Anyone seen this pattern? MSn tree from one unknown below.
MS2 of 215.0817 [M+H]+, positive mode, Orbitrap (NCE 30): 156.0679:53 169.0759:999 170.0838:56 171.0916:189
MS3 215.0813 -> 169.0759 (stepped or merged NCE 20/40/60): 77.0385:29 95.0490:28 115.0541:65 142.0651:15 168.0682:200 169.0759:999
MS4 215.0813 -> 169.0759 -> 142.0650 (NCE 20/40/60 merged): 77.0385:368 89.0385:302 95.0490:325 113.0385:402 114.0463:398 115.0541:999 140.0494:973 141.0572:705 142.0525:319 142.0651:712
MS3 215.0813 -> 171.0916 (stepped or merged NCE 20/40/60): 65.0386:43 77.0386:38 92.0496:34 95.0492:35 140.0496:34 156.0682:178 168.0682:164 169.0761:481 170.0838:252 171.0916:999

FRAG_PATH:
C12H11N2O2+ -(CH2O2)-> C11H9N2+ -(CHN)-> C10H8N+
C12H11N2O2+ -(CO2)-> C11H11N2+
Which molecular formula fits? C12H10N2O2. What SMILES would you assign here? c1(C(=O)O)nc2ccccc2nc1C1CC1.
